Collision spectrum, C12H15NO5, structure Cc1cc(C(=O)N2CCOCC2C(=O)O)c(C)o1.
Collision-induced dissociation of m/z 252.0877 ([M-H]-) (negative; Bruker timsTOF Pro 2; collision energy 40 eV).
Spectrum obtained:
93.035 0.06 = C6H5O-, 95.051 1.00 = C6H7O-, 139.039 0.16
Ion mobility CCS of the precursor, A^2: 160.9
